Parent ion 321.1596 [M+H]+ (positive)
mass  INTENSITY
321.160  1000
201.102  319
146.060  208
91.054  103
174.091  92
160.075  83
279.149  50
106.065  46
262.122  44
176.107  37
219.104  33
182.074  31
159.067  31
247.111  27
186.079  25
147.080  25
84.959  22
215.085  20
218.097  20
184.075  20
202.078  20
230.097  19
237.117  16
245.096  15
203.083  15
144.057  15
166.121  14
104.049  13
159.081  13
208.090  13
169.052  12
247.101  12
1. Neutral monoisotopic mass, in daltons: 320.1525
2. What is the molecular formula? C20H20N2O2
3. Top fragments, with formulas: 201.102 C12H13N2O+, 174.091 C11H12NO+, 160.075 C10H10NO+, 146.060 C9H8NO+, 91.054 C7H7+
4. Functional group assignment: amide, methoxy, benzene ring
5. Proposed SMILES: c1cc(OC)cc2c1CCC1C2=NN(C(C)=O)C1c1ccccc1
6. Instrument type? Orbitrap ID-X
7. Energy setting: NCE 20/45/60 merged
